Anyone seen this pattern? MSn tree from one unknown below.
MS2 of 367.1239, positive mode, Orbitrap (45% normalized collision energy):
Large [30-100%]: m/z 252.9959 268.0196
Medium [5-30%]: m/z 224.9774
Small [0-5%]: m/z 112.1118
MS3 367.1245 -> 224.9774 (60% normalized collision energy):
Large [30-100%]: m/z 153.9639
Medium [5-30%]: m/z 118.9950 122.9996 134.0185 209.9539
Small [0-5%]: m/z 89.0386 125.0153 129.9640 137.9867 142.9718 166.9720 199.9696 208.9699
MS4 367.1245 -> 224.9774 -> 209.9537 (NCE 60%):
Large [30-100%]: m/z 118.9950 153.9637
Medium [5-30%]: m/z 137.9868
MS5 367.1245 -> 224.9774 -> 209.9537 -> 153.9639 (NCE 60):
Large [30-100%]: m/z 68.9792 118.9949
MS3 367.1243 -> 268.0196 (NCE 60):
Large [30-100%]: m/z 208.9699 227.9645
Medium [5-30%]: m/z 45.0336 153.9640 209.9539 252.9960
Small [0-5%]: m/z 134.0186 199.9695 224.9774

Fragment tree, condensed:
C18H24ClN2O2S+ -(C8H18N2)-> C10H6ClO2S+ -(CH3)-> C9H3ClO2S+ -(C2O2)-> C7H3ClS+
C18H24ClN2O2S+ -(C6H13N)-> C12H11ClNO2S+
Question: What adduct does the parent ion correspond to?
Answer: [M+H]+
Question: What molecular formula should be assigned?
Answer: C18H23ClN2O2S
Question: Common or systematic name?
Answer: 6-chloro-3-methoxy-N-[2-(2-methylpiperidin-1-yl)ethyl]-1-benzothiophene-2-carboxamide
Question: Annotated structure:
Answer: COc1c(C(=O)NCCN2CCCCC2C)sc2cc(Cl)ccc12
